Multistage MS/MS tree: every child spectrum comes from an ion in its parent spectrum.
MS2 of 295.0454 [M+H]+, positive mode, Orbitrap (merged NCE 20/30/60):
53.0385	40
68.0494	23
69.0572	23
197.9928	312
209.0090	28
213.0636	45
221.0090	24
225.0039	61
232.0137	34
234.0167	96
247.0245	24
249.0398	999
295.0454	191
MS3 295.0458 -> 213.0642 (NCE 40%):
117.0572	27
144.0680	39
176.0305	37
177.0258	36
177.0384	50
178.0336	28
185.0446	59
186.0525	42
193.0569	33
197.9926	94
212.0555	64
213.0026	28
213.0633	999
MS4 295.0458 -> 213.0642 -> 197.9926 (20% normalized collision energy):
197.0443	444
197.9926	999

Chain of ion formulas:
C11H11ClF3N2O2+ -(CH3ClO2)-> C10H8F3N2+
Elemental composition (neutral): C11H10ClF3N2O2. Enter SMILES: O=C(O)C1CCCN1c1ncc(C(F)(F)F)cc1Cl.
